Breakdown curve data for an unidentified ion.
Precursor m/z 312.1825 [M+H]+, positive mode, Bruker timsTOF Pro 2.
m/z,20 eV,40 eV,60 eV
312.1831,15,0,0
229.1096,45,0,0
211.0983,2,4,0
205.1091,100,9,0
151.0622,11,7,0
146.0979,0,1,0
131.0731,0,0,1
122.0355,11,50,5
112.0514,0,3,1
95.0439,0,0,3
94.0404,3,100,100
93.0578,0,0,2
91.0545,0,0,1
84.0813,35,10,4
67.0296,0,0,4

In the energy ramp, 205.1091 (C10H13N4O+) starts as the base peak and 94.0404 (C4H4N3+) ends as it.
fragments	205.1091 C10H13N4O+, 151.0622 C6H7N4O+, 122.0355 C5H4N3O+, 94.0404 C4H4N3+, 84.0813 C5H10N+
formula	C17H21N5O
smiles	Cc1ccc(NC2CCN(C(=O)c3nccnc3N)CC2)cc1
